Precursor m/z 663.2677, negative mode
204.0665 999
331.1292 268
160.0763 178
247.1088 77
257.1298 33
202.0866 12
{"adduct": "[2M-H]-", "formula": "C17H20N2O5", "precursor_ion": "C34H39N4O10-", "smiles": "C1(=O)CCCN1c1cccc(C(=O)N2CCOC(CC(=O)O)C2)c1", "name": "2-{4-[3-(2-oxopyrrolidin-1-yl)benzoyl]morpholin-2-yl}acetic acid", "instrument": "Bruker timsTOF Pro 2", "collision_energy": "60 eV", "ccs": "242.9"}
